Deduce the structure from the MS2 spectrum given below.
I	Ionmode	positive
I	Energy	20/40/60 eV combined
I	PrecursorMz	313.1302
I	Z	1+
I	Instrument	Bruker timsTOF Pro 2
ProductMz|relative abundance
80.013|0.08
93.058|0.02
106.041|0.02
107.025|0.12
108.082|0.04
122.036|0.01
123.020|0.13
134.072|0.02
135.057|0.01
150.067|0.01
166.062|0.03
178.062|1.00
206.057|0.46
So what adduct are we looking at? [M+H]+. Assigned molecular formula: C16H16N4O3. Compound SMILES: CCn1cc(C#N)c(=O)n(CC(=O)N(C)c2ccccc2)c1=O.
